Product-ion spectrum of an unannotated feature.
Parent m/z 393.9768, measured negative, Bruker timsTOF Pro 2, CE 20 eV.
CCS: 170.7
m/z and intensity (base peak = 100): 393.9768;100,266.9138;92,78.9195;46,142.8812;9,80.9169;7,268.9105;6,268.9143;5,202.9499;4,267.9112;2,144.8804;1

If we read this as [M-H]-, the neutral should be 393.9768 + 1.0073 = 394.9841 Da.
Elemental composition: C13H15BrFNO5S, +0.6 ppm, RDBE 6.
Annotated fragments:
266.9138 C7H5BrFO3S-, loss of C6H9NO2
78.9195 Br-, loss of C13H14FNO5S; bromide
For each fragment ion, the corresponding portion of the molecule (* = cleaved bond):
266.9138 *S(=O)(=O)c1c(Br)ccc(OC)c1F
Spectrum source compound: COc1ccc(Br)c(S(=O)(=O)N2C(C)CCC2C(=O)O)c1F, C13H15BrFNO5S.
